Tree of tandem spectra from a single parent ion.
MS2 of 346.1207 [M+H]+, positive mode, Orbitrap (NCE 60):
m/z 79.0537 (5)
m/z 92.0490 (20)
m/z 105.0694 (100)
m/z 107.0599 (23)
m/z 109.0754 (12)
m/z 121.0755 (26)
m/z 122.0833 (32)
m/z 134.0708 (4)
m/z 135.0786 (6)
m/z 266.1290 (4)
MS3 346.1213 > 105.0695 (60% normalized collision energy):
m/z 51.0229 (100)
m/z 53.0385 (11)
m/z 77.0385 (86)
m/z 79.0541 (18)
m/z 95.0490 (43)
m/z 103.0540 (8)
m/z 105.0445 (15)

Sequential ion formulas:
C17H20N3O3S+ -(C9H11N3O3S)-> C8H9+
1. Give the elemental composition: C17H19N3O3S
2. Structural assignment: c1ccccc1C(C)C(=O)Nc1ccc2c(c1)N(C)S(=O)(=O)N2C
